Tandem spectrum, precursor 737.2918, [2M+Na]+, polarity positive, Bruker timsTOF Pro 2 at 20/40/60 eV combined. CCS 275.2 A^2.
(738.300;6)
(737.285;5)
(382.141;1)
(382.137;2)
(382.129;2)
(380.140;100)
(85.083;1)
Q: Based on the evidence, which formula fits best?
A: C19H23N3O2S
Q: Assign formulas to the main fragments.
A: 380.140 C19H23N3NaO2S+
